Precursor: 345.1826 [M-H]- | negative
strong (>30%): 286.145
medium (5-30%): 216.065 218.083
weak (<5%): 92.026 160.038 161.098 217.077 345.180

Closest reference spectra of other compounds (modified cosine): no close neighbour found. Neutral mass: 346.1893. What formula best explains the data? C19H26N2O4. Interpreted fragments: 286.145 C17H20NO3-; 218.083 C12H12NO3-; 216.065 C12H10NO3-; 92.026 C6H4O-. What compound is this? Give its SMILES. NC(=O)CC1(O)CCCN(C(=O)c2cccc(OC3CCCC3)c2)C1. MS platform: Bruker timsTOF Pro 2. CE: 20/40/60 eV combined. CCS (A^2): 183.3.
